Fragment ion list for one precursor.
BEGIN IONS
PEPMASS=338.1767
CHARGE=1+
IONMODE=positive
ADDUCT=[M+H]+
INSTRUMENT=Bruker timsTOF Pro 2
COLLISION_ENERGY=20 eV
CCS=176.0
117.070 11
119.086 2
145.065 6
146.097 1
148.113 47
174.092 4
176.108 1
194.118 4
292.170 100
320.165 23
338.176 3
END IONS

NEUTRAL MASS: 337.1678
PRECURSOR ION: C21H24NO3+
FRAGMENTS: 320.165 C21H22NO2+, 292.170 C20H22NO+, 148.113 C10H14N+, 145.065 C10H9O+, 117.070 C9H9+
NEUTRAL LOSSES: H2O (water) to 320.165; CH2O2 (formic acid (or H2O + CO)) to 292.170
FORMULA: C21H23NO3
RDBE: 11
GROUPS: carboxylic acid, amide, benzene ring
SMILES: CCC(CNC(=O)C1Cc2ccccc2C1)(C(=O)O)c1ccccc1
